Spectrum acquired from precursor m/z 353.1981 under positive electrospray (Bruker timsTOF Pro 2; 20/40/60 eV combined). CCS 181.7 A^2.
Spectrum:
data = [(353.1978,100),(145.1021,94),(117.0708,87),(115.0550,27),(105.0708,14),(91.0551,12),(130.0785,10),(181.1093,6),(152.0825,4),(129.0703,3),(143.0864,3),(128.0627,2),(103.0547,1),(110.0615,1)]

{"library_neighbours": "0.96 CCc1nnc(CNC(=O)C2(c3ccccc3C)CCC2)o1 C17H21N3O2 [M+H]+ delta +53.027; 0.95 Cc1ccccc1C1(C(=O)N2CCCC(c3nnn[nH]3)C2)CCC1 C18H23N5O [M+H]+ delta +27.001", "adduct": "[M+H]+", "formula": "C20H24N4O2", "groups": "amide; benzene ring; pyrrolidine; pyrimidine", "smiles": "Cc1ccccc1C1(C(=O)N2CCC(c3cc(O)nc(N)n3)C2)CCC1", "name": "2-amino-6-{1-[1-(2-methylphenyl)cyclobutanecarbonyl]pyrrolidin-3-yl}pyrimidin-4-ol"}
